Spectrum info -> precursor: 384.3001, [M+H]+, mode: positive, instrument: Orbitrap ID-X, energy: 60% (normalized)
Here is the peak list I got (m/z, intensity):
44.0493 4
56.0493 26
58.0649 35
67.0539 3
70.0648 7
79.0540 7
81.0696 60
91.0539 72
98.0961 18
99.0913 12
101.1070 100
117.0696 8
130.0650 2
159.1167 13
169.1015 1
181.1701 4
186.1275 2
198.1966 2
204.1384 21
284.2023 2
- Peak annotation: 101.1070 C5H13N2+; 91.0539 C7H7+; 81.0696 C6H9+
- Single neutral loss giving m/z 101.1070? C19H25NO
- Neutral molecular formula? C24H37N3O
- Structure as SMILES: CN1CCN(C2CCC(NC(=O)C3CCC(c4ccccc4)CC3)CC2)CC1
